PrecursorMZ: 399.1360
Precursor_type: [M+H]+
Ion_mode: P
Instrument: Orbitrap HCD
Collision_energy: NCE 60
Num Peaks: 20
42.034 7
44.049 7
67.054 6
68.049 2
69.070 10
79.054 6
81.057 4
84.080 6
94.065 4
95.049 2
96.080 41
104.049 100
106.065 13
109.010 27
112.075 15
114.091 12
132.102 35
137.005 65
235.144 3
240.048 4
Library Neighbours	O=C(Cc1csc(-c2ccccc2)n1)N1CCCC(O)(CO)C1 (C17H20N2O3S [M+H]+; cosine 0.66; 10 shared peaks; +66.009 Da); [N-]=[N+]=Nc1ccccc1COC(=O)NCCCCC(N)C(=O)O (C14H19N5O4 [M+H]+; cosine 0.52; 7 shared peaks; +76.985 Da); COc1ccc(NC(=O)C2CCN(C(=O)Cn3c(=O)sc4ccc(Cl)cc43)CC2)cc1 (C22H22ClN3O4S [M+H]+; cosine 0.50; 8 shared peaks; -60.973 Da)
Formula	C21H22N2O4S
Fragments	132.102 C6H14NO2+, 114.091 C6H12NO+, 112.075 C6H10NO+, 106.065 C7H8N+, 104.049 C7H6N+, 96.080 C6H10N+, 69.070 C5H9+, 44.049 C2H6N+
Smiles	O=C(C(c1ccccc1)n1sc2ccccc2c1=O)N1CC(CO)C(CO)C1
